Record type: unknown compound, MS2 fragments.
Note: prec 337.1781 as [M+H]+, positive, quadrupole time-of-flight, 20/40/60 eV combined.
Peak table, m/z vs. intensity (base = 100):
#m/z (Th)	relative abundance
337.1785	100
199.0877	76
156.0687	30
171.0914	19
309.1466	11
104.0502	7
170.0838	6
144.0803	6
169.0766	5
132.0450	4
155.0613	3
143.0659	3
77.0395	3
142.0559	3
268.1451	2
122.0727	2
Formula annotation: C18H20N6O. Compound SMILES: Cc1c(C(=O)NC2(c3nnc[nH]3)CCC2)ccc2cnc(C3CC3)n12. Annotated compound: 3-cyclopropyl-5-methyl-N-[1-(4H-1,2,4-triazol-3-yl)cyclobutyl]imidazo[1,5-a]pyridine-6-carboxamide.
